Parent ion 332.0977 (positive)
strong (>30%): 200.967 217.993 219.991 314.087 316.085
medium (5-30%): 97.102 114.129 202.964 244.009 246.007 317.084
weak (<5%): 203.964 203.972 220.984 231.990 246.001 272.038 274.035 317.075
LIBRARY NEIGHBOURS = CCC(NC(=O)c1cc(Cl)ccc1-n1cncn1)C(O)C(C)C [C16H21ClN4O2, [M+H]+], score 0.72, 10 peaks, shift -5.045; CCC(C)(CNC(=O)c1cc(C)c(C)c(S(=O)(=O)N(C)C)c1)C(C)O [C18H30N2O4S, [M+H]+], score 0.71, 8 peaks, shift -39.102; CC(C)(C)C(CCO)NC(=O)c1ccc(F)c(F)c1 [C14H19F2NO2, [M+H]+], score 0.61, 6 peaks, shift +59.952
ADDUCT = [M+H]+
FORMULA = C13H22BrN3O2
FRAGMENTS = 314.087 C13H21BrN3O+, 217.993 C6H9BrN3O+, 200.967 C6H6BrN2O+, 114.129 C7H16N+, 97.102 C7H13+
RDBE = 4
GROUPS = amide; alcohol; pyrazole; aryl bromide
SMILES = CCc1n[nH]c(C(=O)NC(C(C)C)C(C)(C)O)c1Br
INSTRUMENT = Bruker timsTOF Pro 2
COLLISION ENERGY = 20 eV
CCS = 167.1
